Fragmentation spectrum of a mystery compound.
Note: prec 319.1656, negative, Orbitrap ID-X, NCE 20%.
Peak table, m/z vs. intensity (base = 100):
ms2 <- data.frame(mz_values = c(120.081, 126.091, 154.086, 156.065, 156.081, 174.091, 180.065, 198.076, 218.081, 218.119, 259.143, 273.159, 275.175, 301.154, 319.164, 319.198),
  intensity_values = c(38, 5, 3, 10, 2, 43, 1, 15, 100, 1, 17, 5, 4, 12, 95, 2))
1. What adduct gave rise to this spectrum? [M-H]-
2. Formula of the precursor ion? C17H23N2O4-
3. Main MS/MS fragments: 259.143 C15H19N2O2-, 218.081 C12H12NO3-, 198.076 C9H12NO4-, 174.091 C11H12NO-, 120.081 C8H10N-
4. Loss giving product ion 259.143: C2H4O2
5. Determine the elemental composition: C17H24N2O4
6. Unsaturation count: 7
7. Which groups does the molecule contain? carboxylic acid; amide; secondary amine; benzene ring
8. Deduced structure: CCc1ccccc1NC(=O)CC(NCC1CCCO1)C(=O)O
9. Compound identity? 4-(2-ethylanilino)-4-oxo-2-(oxolan-2-ylmethylamino)butanoic acid
